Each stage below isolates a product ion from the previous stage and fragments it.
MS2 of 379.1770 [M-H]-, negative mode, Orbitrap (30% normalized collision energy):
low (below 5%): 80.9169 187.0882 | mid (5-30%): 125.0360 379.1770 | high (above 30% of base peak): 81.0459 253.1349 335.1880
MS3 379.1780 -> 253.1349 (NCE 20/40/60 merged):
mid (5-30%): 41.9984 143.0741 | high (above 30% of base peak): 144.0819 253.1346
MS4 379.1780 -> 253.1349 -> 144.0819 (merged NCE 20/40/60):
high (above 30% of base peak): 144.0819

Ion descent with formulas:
C21H23N4O3- -(C5H6N2O2)-> C16H17N2O- -(C6H7NO)-> C10H10N-
1. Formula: C21H24N4O3
2. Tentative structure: c1(C)cc(C)cc2[nH]c(C(=O)N3CCC(n4ncc(C(=O)O)c4C)CC3)cc12
